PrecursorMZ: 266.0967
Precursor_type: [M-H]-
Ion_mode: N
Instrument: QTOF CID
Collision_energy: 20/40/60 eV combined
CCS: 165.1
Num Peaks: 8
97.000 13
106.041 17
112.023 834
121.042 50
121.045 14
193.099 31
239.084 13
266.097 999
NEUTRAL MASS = 267.1041
FORMULA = C12H17N3O2S
SMILES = CN1CC(NC(=O)CCc2cncs2)CCC1=O
